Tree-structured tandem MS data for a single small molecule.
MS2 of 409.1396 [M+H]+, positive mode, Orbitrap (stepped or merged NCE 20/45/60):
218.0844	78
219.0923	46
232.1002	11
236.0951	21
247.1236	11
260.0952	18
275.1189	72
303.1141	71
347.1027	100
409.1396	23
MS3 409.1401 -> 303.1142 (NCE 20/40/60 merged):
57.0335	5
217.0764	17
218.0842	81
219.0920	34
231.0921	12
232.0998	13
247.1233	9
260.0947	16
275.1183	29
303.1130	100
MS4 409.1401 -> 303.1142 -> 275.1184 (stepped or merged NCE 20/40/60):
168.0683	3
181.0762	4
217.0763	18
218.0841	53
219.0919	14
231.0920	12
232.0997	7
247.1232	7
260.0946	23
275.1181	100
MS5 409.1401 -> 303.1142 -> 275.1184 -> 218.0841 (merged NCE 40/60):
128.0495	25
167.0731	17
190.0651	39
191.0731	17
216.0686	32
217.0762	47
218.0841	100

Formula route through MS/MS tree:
C22H21N2O6+ -(C3H6O4)-> C19H15N2O2+ -(CO)-> C18H15N2O+ -(C3H5O)-> C15H10N2+
MolecularFormula: C22H20N2O6. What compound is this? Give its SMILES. n1c2c(cc3ccccc13)C(OCCO)n1c-2cc2c(c1=O)COC(=O)C2(O)CC.
